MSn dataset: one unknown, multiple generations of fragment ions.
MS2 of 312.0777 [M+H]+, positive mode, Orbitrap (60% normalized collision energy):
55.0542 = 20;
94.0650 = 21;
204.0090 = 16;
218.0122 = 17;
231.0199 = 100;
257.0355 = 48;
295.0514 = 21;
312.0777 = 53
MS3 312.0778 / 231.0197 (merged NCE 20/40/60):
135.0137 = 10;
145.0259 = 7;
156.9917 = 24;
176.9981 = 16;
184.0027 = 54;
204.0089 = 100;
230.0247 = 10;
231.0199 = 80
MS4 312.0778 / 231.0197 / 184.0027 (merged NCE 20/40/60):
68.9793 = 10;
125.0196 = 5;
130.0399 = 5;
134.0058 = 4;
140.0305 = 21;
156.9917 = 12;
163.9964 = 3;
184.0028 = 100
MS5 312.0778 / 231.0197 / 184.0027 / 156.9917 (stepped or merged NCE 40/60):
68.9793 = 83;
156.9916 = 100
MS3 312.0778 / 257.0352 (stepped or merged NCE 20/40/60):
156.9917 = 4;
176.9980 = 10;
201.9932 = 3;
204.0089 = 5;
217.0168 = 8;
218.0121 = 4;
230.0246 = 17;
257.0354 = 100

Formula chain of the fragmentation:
C14H13F3N3S+, minus C5H7N gives C9H6F3N2S+, minus CH2FN gives C8H4F2NS+, minus CHN gives C7H3F2S+
C14H13F3N3S+, minus C3H5N gives C11H8F3N2S+
1. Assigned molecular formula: C14H12F3N3S
2. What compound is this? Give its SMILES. FC(F)(F)c1ccc2nc(N3CCC(C#N)CC3)sc2c1
